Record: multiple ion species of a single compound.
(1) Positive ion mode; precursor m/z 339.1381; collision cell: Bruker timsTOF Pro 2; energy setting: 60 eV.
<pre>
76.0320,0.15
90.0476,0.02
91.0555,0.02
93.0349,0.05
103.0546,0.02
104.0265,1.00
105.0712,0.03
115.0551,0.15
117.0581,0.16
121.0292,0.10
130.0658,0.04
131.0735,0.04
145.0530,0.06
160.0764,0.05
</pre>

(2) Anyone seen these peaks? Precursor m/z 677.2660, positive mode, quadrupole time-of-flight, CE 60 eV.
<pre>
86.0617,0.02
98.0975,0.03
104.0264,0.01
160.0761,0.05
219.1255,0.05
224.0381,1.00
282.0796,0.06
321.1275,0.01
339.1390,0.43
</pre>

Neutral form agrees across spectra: 338.1308 from 339.1381 as [M+H]+; 338.1294 from 677.2660 as [2M+H]+.
1. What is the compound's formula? C16H22N2O4S
2. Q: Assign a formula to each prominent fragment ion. from the [M+H]+ precursor, 160.0764 C10H10NO+, 145.0530 C9H7NO+, 117.0581 C8H7N+, 104.0265 C7H4O+, 76.0320 C6H4+
3. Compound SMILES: C1(NS(=O)(=O)c2ccc(C(=O)N3CCCOC(C)C3)cc2)CC1
